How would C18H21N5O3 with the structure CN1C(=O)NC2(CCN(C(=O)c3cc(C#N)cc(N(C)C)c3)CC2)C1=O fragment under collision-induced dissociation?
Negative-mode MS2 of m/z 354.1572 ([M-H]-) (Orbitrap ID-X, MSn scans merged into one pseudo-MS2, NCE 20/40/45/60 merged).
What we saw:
# abundant [> 30 %]
41.9983	102.0349	138.0435	214.0985	354.1574
# less abundant [5–30 %]
54.0348	82.0298	115.0303	123.0201	139.0513	145.0770	242.0924
